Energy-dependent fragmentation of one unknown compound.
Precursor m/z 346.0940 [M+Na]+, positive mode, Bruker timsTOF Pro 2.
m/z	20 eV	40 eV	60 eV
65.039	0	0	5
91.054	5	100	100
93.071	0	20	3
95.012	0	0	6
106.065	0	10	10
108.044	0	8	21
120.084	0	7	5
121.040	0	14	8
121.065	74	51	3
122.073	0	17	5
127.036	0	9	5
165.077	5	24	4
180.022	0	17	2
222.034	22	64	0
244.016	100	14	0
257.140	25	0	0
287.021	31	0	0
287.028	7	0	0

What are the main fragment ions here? 287.021 C10H8N4NaO3S+, 244.016 C9H7N3NaO2S+, 222.034 C9H8N3O2S+, 180.022 C7H6N3OS+, 122.073 C6H8N3+. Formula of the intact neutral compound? C13H17N5O3S. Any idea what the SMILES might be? c1(SCC(=O)NC(=O)NC(C)C)nnc(-c2ccco2)n1C.
